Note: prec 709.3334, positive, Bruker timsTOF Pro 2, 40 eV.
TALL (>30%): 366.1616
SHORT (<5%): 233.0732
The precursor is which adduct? [2M+Na]+. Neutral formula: C19H25N3OS. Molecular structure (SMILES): C1c2ccccc2CCN1C(=O)NC(C)c1nc(C(C)(C)C)cs1. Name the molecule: N-[1-(4-tert-butyl-1,3-thiazol-2-yl)ethyl]-1,2,3,4-tetrahydroisoquinoline-2-carboxamide.
